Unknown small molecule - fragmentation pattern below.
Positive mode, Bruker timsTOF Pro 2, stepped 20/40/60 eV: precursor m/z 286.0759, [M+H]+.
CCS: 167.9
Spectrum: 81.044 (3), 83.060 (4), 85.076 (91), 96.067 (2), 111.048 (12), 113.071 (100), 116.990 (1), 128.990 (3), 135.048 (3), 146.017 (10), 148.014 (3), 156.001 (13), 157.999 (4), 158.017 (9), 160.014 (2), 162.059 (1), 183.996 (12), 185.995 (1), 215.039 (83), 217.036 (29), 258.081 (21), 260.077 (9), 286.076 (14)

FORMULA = C12H13ClFN3O2
SMILES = CN1CC(C(=O)Nc2ccc(F)c(Cl)c2)NCC1=O
